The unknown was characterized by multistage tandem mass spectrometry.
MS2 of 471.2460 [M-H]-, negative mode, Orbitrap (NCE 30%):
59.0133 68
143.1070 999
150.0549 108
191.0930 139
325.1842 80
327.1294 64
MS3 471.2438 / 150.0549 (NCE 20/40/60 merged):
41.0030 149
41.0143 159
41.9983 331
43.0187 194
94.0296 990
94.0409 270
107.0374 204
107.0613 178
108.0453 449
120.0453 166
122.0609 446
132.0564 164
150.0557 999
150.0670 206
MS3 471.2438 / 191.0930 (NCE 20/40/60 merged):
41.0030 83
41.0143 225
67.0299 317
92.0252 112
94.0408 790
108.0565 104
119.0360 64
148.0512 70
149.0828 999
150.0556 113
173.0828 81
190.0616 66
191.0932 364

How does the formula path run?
C21H35N4O8-, minus C15H29O7 gives C6H6N4O-
C21H35N4O8-, minus C13H20N4O3 gives C8H15O5-
1. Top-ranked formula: C21H36N4O8
2. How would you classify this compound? Fatty acid esters
3. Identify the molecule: Laninamivir octanoate
4. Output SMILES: CCCCCCCC(=O)OCC(O)C(OC)C1OC(C(=O)O)=CC(N=C(N)N)C1NC(C)=O
